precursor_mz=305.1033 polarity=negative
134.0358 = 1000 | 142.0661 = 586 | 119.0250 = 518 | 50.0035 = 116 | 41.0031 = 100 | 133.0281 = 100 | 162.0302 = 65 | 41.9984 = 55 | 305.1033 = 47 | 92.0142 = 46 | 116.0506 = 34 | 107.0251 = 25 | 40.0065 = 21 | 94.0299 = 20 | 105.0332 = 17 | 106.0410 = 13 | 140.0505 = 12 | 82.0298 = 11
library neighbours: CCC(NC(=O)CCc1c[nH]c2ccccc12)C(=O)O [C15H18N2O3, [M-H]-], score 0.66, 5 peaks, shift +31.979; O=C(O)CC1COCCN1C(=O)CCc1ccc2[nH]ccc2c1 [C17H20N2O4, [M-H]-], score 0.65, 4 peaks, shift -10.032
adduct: [M-H]-
formula: C17H14N4O2
precursor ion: C17H13N4O2-
fragments: 142.0661 C10H8N-, 134.0358 C6H4N3O-, 133.0281 C6H3N3O-
smiles: O=c1ccc(-c2noc(CCc3c[nH]c4ccccc34)n2)c[nH]1
name: 5-{5-[2-(1H-INDOL-3-YL)ETHYL]-1,2,4-OXADIAZOL-3-YL}-1,2-DIHYDROPYRIDIN-2-ONE
instrument: Orbitrap ID-X, MSn scans merged into one pseudo-MS2
collision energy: stepped or merged NCE 20/30/40/60
